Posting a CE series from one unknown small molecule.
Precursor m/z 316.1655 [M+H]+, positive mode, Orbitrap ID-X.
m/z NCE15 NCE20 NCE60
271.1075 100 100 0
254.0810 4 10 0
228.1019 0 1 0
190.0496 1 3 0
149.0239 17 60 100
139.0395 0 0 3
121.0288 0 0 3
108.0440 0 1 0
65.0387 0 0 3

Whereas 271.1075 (C15H15N2O3+) is the most intense fragment under gentle conditions, 149.0239 (C8H5O3+) prevails under harsh ones.
{"formula": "C17H21N3O3", "smiles": "CN(C)C(CNC(=O)c1ccc2c(c1)OCO2)c1cccn1C"}
